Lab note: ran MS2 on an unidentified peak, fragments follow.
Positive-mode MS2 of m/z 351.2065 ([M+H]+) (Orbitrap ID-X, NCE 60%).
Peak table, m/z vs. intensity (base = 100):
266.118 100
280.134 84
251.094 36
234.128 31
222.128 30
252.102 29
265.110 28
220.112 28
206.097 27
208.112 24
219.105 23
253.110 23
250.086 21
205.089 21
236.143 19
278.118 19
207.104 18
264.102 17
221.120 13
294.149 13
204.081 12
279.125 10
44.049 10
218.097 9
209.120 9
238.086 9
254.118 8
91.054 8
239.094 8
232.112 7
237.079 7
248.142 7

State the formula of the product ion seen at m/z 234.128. C17H16N+
The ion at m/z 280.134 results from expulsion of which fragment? C4H9N
Formula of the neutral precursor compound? C22H26N2O2
Top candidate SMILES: CCOC(=O)C1=CC2(CC)CCCN3CCc4c(n1c1ccccc41)C32
What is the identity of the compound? vinpocetine
Reported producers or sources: Catharanthus roseus
